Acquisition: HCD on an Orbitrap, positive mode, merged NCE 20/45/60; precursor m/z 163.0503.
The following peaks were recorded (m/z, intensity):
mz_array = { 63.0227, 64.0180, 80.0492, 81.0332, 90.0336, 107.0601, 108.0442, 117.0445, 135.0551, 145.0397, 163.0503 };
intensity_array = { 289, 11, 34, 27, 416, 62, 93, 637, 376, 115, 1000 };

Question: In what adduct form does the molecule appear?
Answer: [M+H]+
Question: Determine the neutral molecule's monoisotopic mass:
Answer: 162.0429
Question: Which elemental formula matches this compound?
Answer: C8H6N2O2
Question: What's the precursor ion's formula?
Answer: C8H7N2O2+
Question: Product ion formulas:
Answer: 145.0397 C8H5N2O+; 135.0551 C7H7N2O+; 117.0445 C7H5N2+
Question: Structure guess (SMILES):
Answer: O=C(O)c1cc2cccn2cn1
